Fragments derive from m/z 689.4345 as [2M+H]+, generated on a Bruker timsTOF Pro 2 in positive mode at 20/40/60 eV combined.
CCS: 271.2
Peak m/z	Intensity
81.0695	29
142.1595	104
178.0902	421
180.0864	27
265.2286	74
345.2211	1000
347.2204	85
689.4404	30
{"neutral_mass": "344.2134", "formula": "C17H32N2O3S", "rdbe": "3", "smiles": "CCC1CCCC(CNC(=O)NC2CCCC(S(C)(=O)=O)C2)C1"}
